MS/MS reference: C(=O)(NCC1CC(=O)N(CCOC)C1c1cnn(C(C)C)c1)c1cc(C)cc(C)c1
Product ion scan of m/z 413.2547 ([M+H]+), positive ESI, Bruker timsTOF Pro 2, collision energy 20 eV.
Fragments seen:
BIG PEAKS (above 30% of base peak):
154.0872, 252.1715, 264.1710
MID-SIZE PEAKS (5-30%):
142.0871, 232.1453, 303.1714, 413.2565
Ion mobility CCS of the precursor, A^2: 206.2
